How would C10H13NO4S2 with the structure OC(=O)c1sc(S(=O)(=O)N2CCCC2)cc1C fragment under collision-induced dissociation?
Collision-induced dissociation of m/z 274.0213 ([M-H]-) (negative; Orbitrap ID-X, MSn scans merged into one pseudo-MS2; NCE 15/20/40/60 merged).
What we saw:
ions = [
    (230.0308,100,"C9H12NO2S2-"),
    (70.9958,68),
    (97.0116,39,"C5H5S-"),
    (63.9622,39,"O2S-"),
    (160.9735,22,"C5H5O2S2-"),
    (64.9700,16,"HO2S-"),
    (80.9803,15,"C4HS-"),
    (134.0280,10,"C4H8NO2S-"),
    (99.0086,10),
    (56.9803,10),
    (274.0206,7,"C10H12NO4S2-"),
    (159.9658,7,"C5H4O2S2-"),
    (166.0695,4),
    (96.0039,3,"C5H4S-")
]
